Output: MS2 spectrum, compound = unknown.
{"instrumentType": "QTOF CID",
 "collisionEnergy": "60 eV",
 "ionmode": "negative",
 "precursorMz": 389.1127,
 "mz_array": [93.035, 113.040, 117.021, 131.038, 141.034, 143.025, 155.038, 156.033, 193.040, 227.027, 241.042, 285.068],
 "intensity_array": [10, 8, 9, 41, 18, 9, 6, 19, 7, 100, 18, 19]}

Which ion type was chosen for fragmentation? [M-H]-
MolecularFormula: C20H17F3N2O3
Which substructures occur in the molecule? amide; methoxy; nitrile; benzene ring; trifluoromethyl
Which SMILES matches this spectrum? COc1cc(CNC(=O)C2Cc3ccccc3OC2C(F)(F)F)ccc1C#N
